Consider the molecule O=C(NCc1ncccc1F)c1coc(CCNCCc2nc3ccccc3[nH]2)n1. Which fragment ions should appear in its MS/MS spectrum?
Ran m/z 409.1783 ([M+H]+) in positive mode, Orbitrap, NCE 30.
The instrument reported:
- Tall: 133.076,162.102,174.103,248.083
- Medium: 145.076,230.073,277.109
- Short: 128.051,236.083,259.099
